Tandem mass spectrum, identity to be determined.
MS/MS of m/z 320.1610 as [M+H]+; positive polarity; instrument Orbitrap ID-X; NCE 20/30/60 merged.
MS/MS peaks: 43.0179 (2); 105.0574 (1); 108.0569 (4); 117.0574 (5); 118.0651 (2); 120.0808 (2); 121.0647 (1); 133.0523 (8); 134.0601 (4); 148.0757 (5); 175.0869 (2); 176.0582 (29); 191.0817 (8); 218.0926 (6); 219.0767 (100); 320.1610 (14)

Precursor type [M+H]+; M(neutral) = 320.1610 - 1.0073 = 319.1537 Da.
The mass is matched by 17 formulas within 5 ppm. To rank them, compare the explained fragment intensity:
C16H21N3O4 +1.6 ppm, 100%
C10H22N7O3P +4.9 ppm, 95%
C14H23F2N3OS +2.3 ppm, 76%
C16H21N3O4 explains the most fragment signal, so it is taken as the formula (+1.6 ppm, 8 rings plus double bonds).
Annotated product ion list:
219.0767 C11H11N2O3+, loss of C5H11NO
218.0926 C11H12N3O2+, loss of C5H10O2
191.0817 C10H11N2O2+, loss of C6H11NO2
176.0582 C9H8N2O2+, loss of C7H14NO2
148.0757 C9H10NO+, loss of C7H12N2O3
133.0523 C8H7NO+, loss of C8H15N2O3
117.0574 C8H7N+, loss of C8H15N2O4
Identified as COc1ccc(C(=O)NC2(C)CCOC2)cc1N1CCNC1=O (molecular formula C16H21N3O4).
